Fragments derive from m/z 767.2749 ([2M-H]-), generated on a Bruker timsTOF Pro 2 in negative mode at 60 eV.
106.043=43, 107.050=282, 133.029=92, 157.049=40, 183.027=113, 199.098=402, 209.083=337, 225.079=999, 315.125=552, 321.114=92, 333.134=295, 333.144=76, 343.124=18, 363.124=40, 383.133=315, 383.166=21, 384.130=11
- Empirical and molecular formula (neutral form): C20H18F2N4O2
- Top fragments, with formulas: 383.133 C20H17F2N4O2-, 315.125 C19H15N4O-, 225.079 C12H9N4O-, 183.027 C9H5F2O2-, 107.050 C7H7O-
- Connectivity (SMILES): O=C(Cc1ccccc1OC(F)F)Nc1cccc(-c2nc(C3CC3)n[nH]2)c1
